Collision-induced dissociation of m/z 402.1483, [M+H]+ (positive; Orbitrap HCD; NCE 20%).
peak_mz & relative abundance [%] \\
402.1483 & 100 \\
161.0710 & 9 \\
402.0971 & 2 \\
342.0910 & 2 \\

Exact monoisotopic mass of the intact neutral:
401.1409
Which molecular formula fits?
C20H23N3O4S
Write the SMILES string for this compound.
CC(C)S(=O)(=O)c1ccc(CC(=O)NCc2ccc(-c3ccnn3C)o2)cc1
